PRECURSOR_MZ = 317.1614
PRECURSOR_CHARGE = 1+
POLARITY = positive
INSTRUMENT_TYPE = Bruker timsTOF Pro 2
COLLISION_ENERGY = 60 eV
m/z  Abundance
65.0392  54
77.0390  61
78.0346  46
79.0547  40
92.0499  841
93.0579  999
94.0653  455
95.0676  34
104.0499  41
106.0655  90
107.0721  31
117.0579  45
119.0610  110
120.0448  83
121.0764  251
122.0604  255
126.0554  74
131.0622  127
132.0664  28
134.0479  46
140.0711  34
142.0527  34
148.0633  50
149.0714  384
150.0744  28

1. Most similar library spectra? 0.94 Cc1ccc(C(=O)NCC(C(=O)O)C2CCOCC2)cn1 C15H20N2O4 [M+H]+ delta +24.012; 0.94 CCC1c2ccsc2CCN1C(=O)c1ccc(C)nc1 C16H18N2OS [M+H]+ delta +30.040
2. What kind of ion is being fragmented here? [M+H]+
3. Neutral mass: 316.1535
4. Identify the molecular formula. C16H20N4O3
5. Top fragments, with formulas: 149.0714 C8H9N2O+, 122.0604 C7H8NO+, 94.0653 C6H8N+, 93.0579 C6H7N+, 92.0499 C6H6N+
6. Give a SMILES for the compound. CNC(=O)C1CC(=O)N(C2CN(C(=O)c3cncc(C)c3)C2)C1
